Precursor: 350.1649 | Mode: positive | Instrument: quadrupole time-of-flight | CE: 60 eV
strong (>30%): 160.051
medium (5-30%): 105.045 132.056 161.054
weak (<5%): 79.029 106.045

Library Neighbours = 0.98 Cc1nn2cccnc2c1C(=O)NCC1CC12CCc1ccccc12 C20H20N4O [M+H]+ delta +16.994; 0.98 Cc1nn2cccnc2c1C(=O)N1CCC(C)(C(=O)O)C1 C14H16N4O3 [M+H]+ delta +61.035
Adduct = [M+H]+
Formula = C16H23N5O2S
Fragments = 160.051 C8H6N3O+; 132.056 C7H6N3+
Rdbe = 8
Smiles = Cc1nn2cccnc2c1C(=O)NCC(C)(C)N1CCS(=O)CC1
